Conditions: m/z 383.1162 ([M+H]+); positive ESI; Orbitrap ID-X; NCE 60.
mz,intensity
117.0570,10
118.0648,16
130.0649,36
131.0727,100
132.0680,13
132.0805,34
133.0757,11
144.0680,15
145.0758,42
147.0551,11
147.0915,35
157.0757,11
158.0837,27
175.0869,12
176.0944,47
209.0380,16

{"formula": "C19H18N4O3S", "groups": "lactam, aniline nitrogen, sulfonamide, benzene ring, pyrazole", "smiles": "O=C1CCCc2cc(NS(=O)(=O)c3cnn(-c4ccccc4)c3)ccc2N1"}
